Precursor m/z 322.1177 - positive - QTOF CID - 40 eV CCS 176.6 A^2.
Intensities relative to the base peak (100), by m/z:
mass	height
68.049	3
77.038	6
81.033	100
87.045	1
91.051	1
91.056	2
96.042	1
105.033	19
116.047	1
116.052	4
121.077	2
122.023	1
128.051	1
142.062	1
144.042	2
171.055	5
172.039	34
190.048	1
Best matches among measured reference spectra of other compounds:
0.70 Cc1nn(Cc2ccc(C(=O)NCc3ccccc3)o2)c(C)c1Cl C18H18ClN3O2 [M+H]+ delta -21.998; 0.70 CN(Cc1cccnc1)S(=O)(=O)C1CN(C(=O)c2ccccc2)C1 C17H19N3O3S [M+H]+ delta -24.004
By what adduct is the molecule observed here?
[M+H]+
Molecular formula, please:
C18H15N3O3
Give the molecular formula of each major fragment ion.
172.039 C10H6NO2+, 171.055 C10H7N2O+, 105.033 C7H5O+, 81.033 C5H5O+, 77.038 C6H5+
Informative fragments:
77.038 = phenyl
Structure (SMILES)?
o1cccc1CN(CCC#N)C(=O)c1cc(-c2ccccc2)on1
